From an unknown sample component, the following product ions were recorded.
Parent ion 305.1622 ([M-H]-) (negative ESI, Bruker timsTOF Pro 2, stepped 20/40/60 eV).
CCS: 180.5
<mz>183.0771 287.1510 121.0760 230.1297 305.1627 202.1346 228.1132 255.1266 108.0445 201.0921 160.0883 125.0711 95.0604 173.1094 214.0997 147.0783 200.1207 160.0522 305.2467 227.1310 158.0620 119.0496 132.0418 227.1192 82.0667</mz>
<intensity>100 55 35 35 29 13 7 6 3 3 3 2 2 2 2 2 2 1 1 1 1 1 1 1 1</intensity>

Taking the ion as [M-H]-, the neutral mass is 305.1622 + 1.0073 = 306.1695 Da.
There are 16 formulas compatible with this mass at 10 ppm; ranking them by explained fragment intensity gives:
C15H22N4O3 +0.9 ppm, 98%
C9H23N8O2P +4.3 ppm, 98%
C13H27N2O4P -4.5 ppm, 97%
C11H18N10O +9.7 ppm, 91%
C12H23FN4O4 -2.8 ppm, 90%
Coverage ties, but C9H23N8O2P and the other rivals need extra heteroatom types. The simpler C15H22N4O3 is right (+0.9 ppm; RDBE 7).
Proposed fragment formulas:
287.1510 C15H19N4O2-, loss of water (H2O)
255.1266 C14H15N4O-, loss of CH6O2
230.1297 C13H16N3O-, loss of C2H5NO2
228.1132 C13H14N3O-, loss of C2H7NO2
202.1346 C12H16N3-, loss of C3H5NO3
183.0771 C8H11N2O3-, loss of C7H10N2
121.0760 C7H9N2-, loss of C8H12N2O3
Fragment-to-structure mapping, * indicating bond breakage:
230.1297 *CC1(*)CCCN1C(=O)c1cc(C)nnc1CC
228.1132 *CC1(*)CCCN1C(=O)c1cc(C)nnc1CC
183.0771 *C(=O)N1CCCC1(COC)C(N)=O
121.0760 *c1cc(C)nnc1CC
Pretty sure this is CCc1nnc(C)cc1C(=O)N1CCCC1(COC)C(N)=O - formula checks out as C15H22N4O3.
